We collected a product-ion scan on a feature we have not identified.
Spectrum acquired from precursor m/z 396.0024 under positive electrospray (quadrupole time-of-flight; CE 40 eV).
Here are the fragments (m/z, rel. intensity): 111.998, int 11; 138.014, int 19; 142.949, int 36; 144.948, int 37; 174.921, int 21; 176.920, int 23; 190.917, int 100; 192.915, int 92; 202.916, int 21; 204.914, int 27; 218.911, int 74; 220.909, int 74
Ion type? [M+H]+. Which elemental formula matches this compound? C15H14BrN3O3S. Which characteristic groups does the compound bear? benzene ring, aryl bromide. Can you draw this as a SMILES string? CCOc1ccc(Br)cc1S(=O)(=O)n1nnc2cc(C)ccc21.
